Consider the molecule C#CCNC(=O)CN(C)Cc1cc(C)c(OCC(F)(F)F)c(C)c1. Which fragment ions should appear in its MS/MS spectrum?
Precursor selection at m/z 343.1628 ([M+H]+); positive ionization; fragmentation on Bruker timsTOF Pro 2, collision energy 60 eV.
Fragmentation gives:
217.0839:33[C11H12F3O+] 134.0731:65[C9H10O+] 133.0653:7[C9H9O+] 119.0495:5[C8H7O+] 115.0546:5[C9H7+] 106.0780:69[C8H10+] 105.0702:20[C8H9+] 103.0544:3[C8H7+] 91.0544:100[C7H7+] 79.0540:5 78.0465:5 77.0388:4[C6H5+]
Collision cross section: 181.7
